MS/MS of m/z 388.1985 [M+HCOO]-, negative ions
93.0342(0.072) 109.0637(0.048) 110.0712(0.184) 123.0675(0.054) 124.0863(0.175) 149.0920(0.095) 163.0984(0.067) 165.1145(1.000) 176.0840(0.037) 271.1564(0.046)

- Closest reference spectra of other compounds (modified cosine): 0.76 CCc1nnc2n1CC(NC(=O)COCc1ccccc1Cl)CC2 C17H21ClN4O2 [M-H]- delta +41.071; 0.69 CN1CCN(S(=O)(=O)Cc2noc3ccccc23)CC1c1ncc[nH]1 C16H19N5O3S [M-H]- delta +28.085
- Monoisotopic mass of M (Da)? 343.2008
- Formulas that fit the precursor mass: C13H26ClN9 (+1.0 ppm), C18H25N5O2 (-1.5 ppm), C17H30ClN3O2 (-6.9 ppm), C12H27F2N5O4 (-8.2 ppm); 28 CHNOPSFCl formulas within 10 ppm
- So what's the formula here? C18H25N5O2
- Top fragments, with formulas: 165.1145 C8H13N4-; 124.0863 C6H10N3-; 110.0712 C5H8N3-
- Elucidated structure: CCc1nc2n(n1)CC(NCc1ccccc1OCC(=O)NC)CC2
- Name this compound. 2-{2-[({2-ethyl-5H,6H,7H,8H-[1,2,4]triazolo[1,5-a]pyridin-6-yl}amino)methyl]phenoxy}-N-methylacetamide
- Which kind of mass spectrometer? Bruker timsTOF Pro 2
- CE: 60 eV
- CCS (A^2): 200.6
